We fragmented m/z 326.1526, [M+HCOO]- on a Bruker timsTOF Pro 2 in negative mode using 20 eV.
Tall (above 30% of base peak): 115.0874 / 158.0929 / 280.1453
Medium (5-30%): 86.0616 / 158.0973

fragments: 280.1453 C14H19FN3O2-, 158.0929 C6H12N3O2-, 115.0874 C5H11N2O-, 86.0616 C4H8NO-
formula: C14H20FN3O2
smiles: CC(C)(CNC(=O)NCCc1cccc(F)c1)C(N)=O
